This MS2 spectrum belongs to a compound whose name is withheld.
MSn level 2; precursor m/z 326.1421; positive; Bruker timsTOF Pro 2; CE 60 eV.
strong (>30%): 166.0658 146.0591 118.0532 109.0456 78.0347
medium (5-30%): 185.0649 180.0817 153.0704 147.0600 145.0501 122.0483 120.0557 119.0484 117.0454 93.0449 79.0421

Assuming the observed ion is [M+H]+, M is 326.1421 - 1.0073 = 325.1348 Da.
There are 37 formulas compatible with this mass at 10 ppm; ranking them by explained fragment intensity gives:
C17H16FN5O +2.9 ppm, 100%
C9H20FN7O3S +4.9 ppm, 96%
C9H18ClF2N9 +2.0 ppm, 92%
C14H17F2N5O2 -0.6 ppm, 87%
C14H20FN5OS -7.5 ppm, 87%
best_formula=C17H16FN5O ppm_error=+2.9 rdbe=12
The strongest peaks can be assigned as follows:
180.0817 C10H11FNO+, loss of C7H6N4
166.0658 C9H9FNO+, loss of C8H8N4
146.0591 C9H8NO+, loss of C8H9FN4
145.0501 C7H5N4+, loss of C10H12FNO
109.0456 C7H6F+, loss of C10H11N5O; fluorobenzyl
93.0449 C5H5N2+, loss of C12H12FN3O
Annotation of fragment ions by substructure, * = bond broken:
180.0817 *C(=O)NCC(C)c1ccc(F)cc1
166.0658 *C(=O)NCC(*)c1ccc(F)cc1
145.0501 *c1cncc(-n2ccnn2)c1
109.0456 *C(*)c1ccc(F)cc1
We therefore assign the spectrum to CC(CNC(=O)c1cncc(-n2ccnn2)c1)c1ccc(F)cc1, a compound of formula C17H16FN5O.
